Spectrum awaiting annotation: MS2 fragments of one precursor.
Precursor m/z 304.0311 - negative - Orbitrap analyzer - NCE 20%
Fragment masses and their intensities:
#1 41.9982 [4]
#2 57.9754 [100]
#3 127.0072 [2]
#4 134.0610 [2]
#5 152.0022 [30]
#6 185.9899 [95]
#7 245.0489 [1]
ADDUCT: [M-H]-
NEUTRAL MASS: 305.0390
PRECURSOR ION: C14H11ClN3OS-
FRAGMENTS: 185.9899 C6H5ClN3S-, 57.9754 CNS-, 41.9982 CNO-
DIAGNOSTIC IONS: 41.9982 = cyanate
FORMULA: C14H12ClN3OS
GROUPS: amide, benzene ring, pyridine, aryl chloride
SMILES: C(=S)(NC(=O)Cc1ccccc1)Nc1ccc(Cl)cn1
